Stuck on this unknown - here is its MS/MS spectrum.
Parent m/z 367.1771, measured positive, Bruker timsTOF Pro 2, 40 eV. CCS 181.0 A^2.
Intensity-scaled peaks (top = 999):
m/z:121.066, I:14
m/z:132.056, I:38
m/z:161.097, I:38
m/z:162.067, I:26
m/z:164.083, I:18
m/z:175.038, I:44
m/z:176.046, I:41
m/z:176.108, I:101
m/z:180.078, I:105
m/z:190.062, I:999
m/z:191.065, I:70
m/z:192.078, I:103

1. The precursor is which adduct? [M+H]+
2. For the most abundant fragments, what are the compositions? 192.078 C9H10N3O2+, 190.062 C9H8N3O2+, 176.108 C11H14NO+, 176.046 C8H6N3O2+, 161.097 C11H13O+
3. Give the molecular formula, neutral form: C20H22N4O3
4. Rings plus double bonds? 12
5. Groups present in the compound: amide; methoxy; benzene ring; pyridine; pyrrolidine; pyrazole
6. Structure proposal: COc1ccc(C2CCCN2C(=O)c2cnc3c(cnn3C)c2OC)cc1
